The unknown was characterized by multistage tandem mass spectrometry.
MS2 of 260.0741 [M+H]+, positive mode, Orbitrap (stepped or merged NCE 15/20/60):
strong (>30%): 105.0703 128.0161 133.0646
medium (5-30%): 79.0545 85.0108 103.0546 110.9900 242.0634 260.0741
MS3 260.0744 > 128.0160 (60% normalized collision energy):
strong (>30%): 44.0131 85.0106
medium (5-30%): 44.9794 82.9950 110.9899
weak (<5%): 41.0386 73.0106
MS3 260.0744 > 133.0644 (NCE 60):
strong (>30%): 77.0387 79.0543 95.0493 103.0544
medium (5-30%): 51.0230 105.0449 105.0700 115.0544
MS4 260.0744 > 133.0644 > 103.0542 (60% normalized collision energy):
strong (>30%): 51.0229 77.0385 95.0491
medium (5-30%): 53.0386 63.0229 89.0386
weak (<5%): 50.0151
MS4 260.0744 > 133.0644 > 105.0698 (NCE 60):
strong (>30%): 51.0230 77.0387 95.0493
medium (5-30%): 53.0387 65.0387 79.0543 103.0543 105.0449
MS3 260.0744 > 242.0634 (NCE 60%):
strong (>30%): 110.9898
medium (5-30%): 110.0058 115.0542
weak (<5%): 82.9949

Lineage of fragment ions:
C14H14NO2S+ -(C9H8O)-> C5H6NOS+
C14H14NO2S+ -(C5H5NOS)-> C9H9O+ -(CH2O)-> C8H7+
C14H14NO2S+ -(C5H5NOS)-> C9H9O+ -(CO)-> C8H9+
C14H14NO2S+ -(H2O)-> C14H12NOS+
Question: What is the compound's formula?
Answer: C14H13NO2S
Question: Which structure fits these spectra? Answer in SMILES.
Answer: O=C(NC1c2ccccc2CC1O)c1ccsc1
